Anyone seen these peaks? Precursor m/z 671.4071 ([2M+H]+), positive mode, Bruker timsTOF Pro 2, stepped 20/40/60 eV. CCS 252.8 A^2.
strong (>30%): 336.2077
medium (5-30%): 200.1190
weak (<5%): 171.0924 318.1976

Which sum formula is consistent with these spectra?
C21H25N3O
What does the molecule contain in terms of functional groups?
amide; pyridine; pyrrolidine
Resolved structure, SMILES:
O=C(CC1CC2CCC1C2)N1CCC(c2ccc3cccnc3n2)C1
